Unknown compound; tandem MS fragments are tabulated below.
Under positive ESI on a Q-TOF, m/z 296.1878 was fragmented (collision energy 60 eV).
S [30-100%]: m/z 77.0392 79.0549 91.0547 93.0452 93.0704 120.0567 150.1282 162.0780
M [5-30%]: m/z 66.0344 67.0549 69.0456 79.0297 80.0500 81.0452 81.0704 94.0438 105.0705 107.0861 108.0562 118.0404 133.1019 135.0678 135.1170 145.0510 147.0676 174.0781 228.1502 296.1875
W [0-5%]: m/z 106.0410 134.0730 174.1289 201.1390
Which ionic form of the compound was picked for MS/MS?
[M+H]+
Top-ranked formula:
C17H21N5
Annotated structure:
c1cnn(-c2cncc(N3CC4CC5CC(C4)CC3C5)n2)c1
Molecule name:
4-[6-(1H-pyrazol-1-yl)pyrazin-2-yl]-4-azatricyclo[4.3.1.1,3,8]undecane
